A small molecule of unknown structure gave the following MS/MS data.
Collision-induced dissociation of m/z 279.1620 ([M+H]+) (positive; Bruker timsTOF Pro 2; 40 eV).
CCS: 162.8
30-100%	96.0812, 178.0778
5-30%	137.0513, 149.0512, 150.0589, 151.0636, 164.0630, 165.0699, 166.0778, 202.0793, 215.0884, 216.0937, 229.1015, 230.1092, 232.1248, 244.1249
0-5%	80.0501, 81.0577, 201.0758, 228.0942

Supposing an [M+H]+ ion, M works out to 279.1620 - 1.0073 = 278.1547 Da.
Candidates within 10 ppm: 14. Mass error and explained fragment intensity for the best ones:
C14H19FN4O +1.6 ppm, 69%
C7H16F2N10 +7.1 ppm, 65%
C9H22N6O2S +8.0 ppm, 65%
C7H16F2N10 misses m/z 232.1248; C14H19FN4O gets it as C13H15FN3+.
Highest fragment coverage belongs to C14H19FN4O, which deviates by +1.6 ppm and has RDBE 7.
Assign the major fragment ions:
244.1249 C14H15FN3+, loss of H5NO
232.1248 C13H15FN3+, loss of CH5NO
230.1092 C13H13FN3+, loss of CH7NO
216.0937 C12H11FN3+, loss of C2H9NO
178.0778 C9H9FN3+, loss of C5H11NO
166.0778 C8H9FN3+, loss of C6H11NO
164.0630 C8H7FN3+, loss of C6H13NO
150.0589 C8H7FN2+, loss of C6H13N2O
96.0812 C6H10N+, loss of C8H10FN3O
Rough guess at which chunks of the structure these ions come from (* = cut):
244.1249 *CC1(*)CCN(c2nc3ccc(F)cc3n2C)CC1
232.1248 *C1(*)CCN(c2nc3ccc(F)cc3n2C)CC1
230.1092 *C1(*)CCN(c2nc3ccc(F)cc3n2C)CC1
216.0937 *CCN(CC*)c1nc2ccc(F)cc2n1C
The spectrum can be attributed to 4-(aminomethyl)-1-(6-fluoro-1-methyl-1H-1,3-benzodiazol-2-yl)piperidin-4-ol, C14H19FN4O, Cn1c(N2CCC(O)(CN)CC2)nc2ccc(F)cc21.
